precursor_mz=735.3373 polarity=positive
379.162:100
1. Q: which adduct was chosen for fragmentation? [2M+Na]+
2. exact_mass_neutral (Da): 356.1736
3. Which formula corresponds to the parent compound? C20H24N2O4
4. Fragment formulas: 379.162 C20H24N2NaO4+
5. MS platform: Bruker timsTOF Pro 2
6. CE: 40 eV
7. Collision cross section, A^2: 257.8
